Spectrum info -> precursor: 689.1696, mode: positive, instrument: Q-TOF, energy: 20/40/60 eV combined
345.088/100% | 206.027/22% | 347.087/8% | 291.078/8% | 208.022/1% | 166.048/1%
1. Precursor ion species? [2M+H]+
2. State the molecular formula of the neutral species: C15H15F3N2O2S
3. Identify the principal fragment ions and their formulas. 345.088 C15H16F3N2O2S+, 206.027 C10H8NO2S+
4. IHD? 8
5. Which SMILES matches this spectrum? C=CCN(CC(F)(F)F)C(=O)c1ccc2c(c1)NC(=O)CCS2
